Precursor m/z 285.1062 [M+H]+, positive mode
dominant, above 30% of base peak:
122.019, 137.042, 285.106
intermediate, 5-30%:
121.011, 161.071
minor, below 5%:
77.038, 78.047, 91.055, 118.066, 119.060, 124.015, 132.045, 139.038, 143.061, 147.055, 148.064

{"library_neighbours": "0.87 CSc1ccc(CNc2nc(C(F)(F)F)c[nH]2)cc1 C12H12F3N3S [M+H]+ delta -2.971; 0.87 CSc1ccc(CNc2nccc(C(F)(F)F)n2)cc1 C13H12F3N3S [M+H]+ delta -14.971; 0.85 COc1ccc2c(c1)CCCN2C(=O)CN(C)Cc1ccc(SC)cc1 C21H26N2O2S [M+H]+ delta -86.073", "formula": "C16H16N2OS", "fragments": "161.071 C9H9N2O+, 148.064 C8H8N2O+, 137.042 C8H9S+, 122.019 C7H6S+, 121.011 C7H5S+", "diagnostic_ions": "91.055 = benzyl/tropylium", "smiles": "CSc1ccc(CNc2ccc3c(c2)C(=O)NC3)cc1", "instrument": "Bruker timsTOF Pro 2", "collision_energy": "20/40/60 eV combined", "ccs": "172.1"}
